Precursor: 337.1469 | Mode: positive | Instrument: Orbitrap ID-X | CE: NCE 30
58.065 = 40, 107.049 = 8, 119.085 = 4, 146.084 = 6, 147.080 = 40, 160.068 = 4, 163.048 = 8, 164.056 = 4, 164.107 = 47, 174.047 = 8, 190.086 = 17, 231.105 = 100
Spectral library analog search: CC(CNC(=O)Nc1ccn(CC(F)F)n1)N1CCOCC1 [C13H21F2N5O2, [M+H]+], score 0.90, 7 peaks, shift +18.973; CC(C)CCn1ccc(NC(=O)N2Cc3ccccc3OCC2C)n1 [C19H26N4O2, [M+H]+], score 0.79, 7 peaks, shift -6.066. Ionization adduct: [M+H]+. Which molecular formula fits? C16H18F2N4O2. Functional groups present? urea; benzene ring; pyrazole. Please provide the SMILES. C1Oc2ccccc2CN(C(=O)Nc2ccn(CC(F)F)n2)C1C. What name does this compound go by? N-[1-(2,2-difluoroethyl)-1H-pyrazol-3-yl]-3-methyl-2,3,4,5-tetrahydro-1,4-benzoxazepine-4-carboxamide.
